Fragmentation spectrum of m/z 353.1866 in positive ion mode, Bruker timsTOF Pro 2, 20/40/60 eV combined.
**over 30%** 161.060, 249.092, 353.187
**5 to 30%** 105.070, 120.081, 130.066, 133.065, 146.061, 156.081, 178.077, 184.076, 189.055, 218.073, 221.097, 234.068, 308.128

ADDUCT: [M+H]+
FORMULA: C21H24N2O3
SMILES: COc1ccc2c(CC(=O)NCc3ccccc3CN(C)C)coc2c1
NAME: N-({2-[(dimethylamino)methyl]phenyl}methyl)-2-(6-methoxy-1-benzofuran-3-yl)acetamide
